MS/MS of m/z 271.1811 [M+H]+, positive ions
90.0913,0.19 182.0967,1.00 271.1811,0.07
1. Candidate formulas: C9H24ClFN6 (+1.2 ppm), C17H22N2O (+2.3 ppm), C7H23FN8S (-4.5 ppm), C16H27ClO (-4.5 ppm); 7 CHNOPSFCl formulas within 5 ppm
2. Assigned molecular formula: C17H22N2O
3. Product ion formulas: 182.0967 C13H12N+; 90.0913 C4H12NO+
4. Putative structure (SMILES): CN(C)CCOC(C)(c1ccccc1)c1ccccn1
5. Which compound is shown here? UNII-WC177DTO9Q
6. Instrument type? Orbitrap ID-X
7. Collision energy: 15% (normalized)
